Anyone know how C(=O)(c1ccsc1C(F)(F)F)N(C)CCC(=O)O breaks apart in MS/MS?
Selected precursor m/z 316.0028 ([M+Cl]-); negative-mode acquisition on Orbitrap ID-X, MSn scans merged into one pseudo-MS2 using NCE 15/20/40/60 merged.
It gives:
LARGE (over 30%): 150.9833	280.0255
MEDIUM (5 to 30%): 116.9958	208.0047
